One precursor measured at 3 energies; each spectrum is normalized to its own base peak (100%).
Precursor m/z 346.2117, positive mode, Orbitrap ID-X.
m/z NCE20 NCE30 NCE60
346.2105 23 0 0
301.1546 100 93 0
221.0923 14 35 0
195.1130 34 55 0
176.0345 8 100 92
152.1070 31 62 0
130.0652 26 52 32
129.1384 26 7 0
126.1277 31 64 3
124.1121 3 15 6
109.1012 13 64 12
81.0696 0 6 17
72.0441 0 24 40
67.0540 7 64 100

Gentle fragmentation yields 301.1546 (C17H21N2O3+) as the main ion, while stronger fragmentation makes 67.0540 (C5H7+) the main ion.
Adduct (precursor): [M+H]+
Major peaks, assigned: 301.1546 C17H21N2O3+, 221.0923 C11H13N2O3+, 195.1130 C10H15N2O2+, 176.0345 C9H6NO3+, 152.1070 C9H14NO+, 130.0652 C9H8N+, 126.1277 C8H16N+, 124.1121 C8H14N+
Formula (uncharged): C19H27N3O3
SMILES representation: COc1ccc(C(=O)N(C)C)cc1NC(=O)N1CCCC1C1CCC1
